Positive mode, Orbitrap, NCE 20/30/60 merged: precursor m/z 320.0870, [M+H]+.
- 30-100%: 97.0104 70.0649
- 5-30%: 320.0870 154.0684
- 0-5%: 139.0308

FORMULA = C17H18ClNOS
RDBE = 9
SMILES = O=C(CCc1cccc(Cl)c1)N(Cc1ccsc1)C1CC1
